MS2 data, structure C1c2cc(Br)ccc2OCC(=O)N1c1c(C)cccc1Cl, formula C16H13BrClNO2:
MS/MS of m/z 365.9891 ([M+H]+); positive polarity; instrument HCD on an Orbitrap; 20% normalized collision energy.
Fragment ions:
strong (>30%): 365.989
medium (5-30%): 152.026
weak (<5%): 140.025 154.041 184.960
